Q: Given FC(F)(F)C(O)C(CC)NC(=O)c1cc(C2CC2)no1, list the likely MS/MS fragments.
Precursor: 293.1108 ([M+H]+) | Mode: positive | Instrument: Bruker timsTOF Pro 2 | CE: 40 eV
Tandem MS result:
136.040,100
103.036,55 [C5H5F2+]
108.045,36 [C6H6NO+]
83.029,19
153.067,17
98.022,15 [C2H3F3N+]
77.020,12
123.043,10 [C5H6F3+]
80.050,6 [C5H6N+]
168.062,4
81.052,4
80.013,3 [C4H2NO+]
135.055,3 [C7H7N2O+]
67.043,2 [C4H5N+]
168.071,2
153.098,2
CCS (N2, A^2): 162.6
